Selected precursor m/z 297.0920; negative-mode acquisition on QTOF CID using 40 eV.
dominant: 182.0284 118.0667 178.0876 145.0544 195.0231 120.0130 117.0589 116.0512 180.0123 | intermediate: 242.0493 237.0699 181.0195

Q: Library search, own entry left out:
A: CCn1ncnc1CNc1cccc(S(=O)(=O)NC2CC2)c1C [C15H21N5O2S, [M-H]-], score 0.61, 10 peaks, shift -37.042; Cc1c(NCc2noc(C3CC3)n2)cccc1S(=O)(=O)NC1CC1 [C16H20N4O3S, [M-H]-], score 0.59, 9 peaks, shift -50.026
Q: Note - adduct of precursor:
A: [M-H]-
Q: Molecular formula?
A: C13H18N2O4S
Q: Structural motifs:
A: ester, methoxy, aniline nitrogen, sulfonamide, benzene ring
Q: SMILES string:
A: COC(=O)CNc1cccc(S(=O)(=O)NC2CC2)c1C
